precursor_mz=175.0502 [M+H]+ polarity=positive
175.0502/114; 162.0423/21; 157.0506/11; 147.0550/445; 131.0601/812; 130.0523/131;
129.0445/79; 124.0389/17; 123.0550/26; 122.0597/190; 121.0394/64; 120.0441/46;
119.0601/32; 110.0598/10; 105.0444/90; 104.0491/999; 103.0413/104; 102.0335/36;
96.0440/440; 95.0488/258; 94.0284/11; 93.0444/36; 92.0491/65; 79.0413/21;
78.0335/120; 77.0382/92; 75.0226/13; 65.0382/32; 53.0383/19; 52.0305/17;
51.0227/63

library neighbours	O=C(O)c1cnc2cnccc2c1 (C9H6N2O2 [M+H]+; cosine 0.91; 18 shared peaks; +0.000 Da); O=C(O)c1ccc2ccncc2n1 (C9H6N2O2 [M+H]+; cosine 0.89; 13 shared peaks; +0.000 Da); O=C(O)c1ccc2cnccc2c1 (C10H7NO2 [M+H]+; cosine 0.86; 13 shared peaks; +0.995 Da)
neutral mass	174.0429
formula	C9H6N2O2
fragments	147.0550 C8H7N2O+; 131.0601 C8H7N2+; 130.0523 C8H6N2+
groups	carboxylic acid, pyridine
smiles	O=C(O)c1ccnc2ncccc12
instrument	Orbitrap ID-X
collision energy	NCE 60
